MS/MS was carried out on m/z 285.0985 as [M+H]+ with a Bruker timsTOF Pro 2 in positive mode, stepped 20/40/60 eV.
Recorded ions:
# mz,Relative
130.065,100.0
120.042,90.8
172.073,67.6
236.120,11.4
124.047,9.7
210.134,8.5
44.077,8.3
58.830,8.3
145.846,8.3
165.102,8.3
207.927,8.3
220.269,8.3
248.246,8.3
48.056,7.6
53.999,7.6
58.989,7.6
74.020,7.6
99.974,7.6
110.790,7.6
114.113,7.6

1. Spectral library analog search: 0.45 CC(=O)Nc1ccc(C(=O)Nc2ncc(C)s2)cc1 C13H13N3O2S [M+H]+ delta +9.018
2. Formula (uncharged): C14H12N4O3
3. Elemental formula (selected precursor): C14H13N4O3+
4. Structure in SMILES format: Cn1nncc1C=C(CC(=O)O)c1nc2ccccc2o1
